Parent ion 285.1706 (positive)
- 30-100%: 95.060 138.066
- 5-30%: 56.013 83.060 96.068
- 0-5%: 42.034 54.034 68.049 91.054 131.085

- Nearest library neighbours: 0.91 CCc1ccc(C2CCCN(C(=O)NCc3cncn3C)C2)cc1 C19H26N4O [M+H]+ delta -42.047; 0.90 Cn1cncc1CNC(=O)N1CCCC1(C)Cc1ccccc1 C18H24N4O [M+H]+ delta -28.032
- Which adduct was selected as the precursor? [M+H]+
- Formula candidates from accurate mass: C16H28S2 (+0.3 ppm), C12H25FO6 (-0.7 ppm), C16H20N4O (-1.4 ppm), C11H20F4N4 (+3.2 ppm), C9H17FN10 (+4.1 ppm); 9 CHNOPSFCl formulas within 5 ppm
- Molecular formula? C16H20N4O
- Label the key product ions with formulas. 138.066 C6H8N3O+; 96.068 C5H8N2+; 95.060 C5H7N2+; 83.060 C4H7N2+; 56.013 C2H2NO+
- Identify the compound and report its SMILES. Cn1cncc1CNC(=O)N1CCC(c2ccccc2)C1
- Instrument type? Orbitrap ID-X
- Which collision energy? 60% (normalized)
